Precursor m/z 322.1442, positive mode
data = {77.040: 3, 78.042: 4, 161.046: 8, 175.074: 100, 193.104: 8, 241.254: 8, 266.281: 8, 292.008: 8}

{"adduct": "[M+H]+", "formula": "C20H19NO3", "diagnostic_ions": "77.040 = phenyl", "smiles": "Cc1ccc(C)c(NC(=O)c2cc(=O)c3cc(C)cc(C)c3o2)c1", "instrument": "Bruker timsTOF Pro 2", "collision_energy": "60 eV", "ccs": "173.4"}
